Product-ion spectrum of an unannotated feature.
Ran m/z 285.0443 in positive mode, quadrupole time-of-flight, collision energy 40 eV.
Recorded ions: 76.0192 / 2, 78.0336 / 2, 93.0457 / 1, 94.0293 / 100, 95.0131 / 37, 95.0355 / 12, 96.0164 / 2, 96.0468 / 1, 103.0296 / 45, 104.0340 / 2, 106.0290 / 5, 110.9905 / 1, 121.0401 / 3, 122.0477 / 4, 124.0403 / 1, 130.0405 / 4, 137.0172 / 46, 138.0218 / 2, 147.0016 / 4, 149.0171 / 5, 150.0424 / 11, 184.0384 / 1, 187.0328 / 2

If [M+H]+ is correct, the neutral compound is 285.0443 - 1.0073 = 284.0370 Da.
Accurate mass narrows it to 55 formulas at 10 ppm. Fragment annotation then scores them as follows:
C13H8N4O2S +0.8 ppm, 97%
C10H9FN4O3S -3.2 ppm, 99%
C11H13N2O3PS -5.0 ppm, 91%
C12H13ClN2O2S -5.6 ppm, 91%
C6H11ClFN6O2P +5.8 ppm, 82%
Parsimony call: C13H8N4O2S (+0.8 ppm, RDBE 12) beats C10H9FN4O3S, which covers the fragments equally but needs more heteroatom kinds.
Key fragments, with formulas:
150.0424 C7H6N2O2+, loss of C6H3N2S
149.0171 C7H5N2S+, loss of C6H4N2O2
147.0016 C7H3N2S+, loss of C6H6N2O2
137.0172 C6H5N2S+, loss of C7H4N2O2
122.0477 C6H6N2O+, loss of C7H3N2OS
121.0401 C6H5N2O+, loss of C7H4N2OS
103.0296 C6H3N2+, loss of C7H6N2O2S
Likely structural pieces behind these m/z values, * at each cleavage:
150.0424 *Cc1noc(-c2ccco2)n1
149.0171 *CSc1ccc(C#N)cn1
147.0016 *CSc1ccc(C#N)cn1
137.0172 *Sc1ccc(C#N)cn1
The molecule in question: 6-({[5-(furan-2-yl)-1,2,4-oxadiazol-3-yl]methyl}sulfanyl)pyridine-3-carbonitrile (C13H8N4O2S), SMILES N#Cc1ccc(SCc2noc(-c3ccco3)n2)nc1.
